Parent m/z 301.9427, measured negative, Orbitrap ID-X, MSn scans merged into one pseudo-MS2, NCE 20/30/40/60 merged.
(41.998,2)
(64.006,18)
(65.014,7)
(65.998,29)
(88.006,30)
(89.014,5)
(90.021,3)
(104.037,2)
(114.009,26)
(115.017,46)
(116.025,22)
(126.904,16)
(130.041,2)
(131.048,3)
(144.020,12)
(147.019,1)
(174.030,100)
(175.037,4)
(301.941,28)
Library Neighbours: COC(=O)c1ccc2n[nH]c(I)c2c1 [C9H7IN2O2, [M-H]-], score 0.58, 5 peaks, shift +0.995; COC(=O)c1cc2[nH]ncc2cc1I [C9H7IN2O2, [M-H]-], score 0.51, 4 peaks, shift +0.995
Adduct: [M-H]-
Formula: C8H6IN3O2
Groups: ester; methoxy; pyridine; pyrazole
Name: METHYL 3-IODO-1H-PYRAZOLO[3,4-B]PYRIDINE-5-CARBOXYLATE
Smiles: O(C)C(=O)c1cnc2n[nH]c(I)c2c1
